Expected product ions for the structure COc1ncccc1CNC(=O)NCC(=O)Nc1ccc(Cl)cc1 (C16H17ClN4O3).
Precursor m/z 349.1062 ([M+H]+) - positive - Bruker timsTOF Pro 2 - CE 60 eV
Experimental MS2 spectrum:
92.0504:999 128.0269:505 122.0610:213 93.0586:182 94.0667:181 165.0670:67 111.0008:51 108.0452:28 95.0382:23
